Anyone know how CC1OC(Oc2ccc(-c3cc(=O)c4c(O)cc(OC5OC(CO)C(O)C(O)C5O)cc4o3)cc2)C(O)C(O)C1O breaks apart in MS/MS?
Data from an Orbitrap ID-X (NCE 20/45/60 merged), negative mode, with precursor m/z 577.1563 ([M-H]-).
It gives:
269.0441:100[C15H9O5-] 268.0363:29[C15H8O5-] 577.1545:5[C27H29O14-]
